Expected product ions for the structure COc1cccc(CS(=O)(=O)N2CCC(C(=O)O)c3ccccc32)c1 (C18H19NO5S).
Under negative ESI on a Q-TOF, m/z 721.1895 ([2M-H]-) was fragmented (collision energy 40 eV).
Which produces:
S (30-100%) at m/z 316.1025 [C17H18NO3S-], 185.0279 [C8H9O3S-].
M (5-30%) at m/z 252.1399, 184.0197.
W (0-5%) at m/z 183.0098.
Ion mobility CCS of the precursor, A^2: 248.0
